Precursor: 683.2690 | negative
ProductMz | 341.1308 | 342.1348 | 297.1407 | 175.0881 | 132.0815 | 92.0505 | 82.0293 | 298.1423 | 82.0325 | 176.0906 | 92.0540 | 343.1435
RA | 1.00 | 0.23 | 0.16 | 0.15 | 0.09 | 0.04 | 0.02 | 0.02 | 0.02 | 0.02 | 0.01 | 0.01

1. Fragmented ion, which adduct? [2M-H]-
2. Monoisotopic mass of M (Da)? 342.1380
3. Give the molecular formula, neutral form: C19H19FN2O3
4. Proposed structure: O=C(O)C1CCC(=O)N(CCc2ccc(F)cc2)C1c1ccncc1
5. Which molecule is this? 1-[2-(4-fluorophenyl)ethyl]-6-oxo-2-(pyridin-4-yl)piperidine-3-carboxylic acid
6. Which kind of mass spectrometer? Bruker timsTOF Pro 2
7. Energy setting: 40 eV
8. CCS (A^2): 255.0
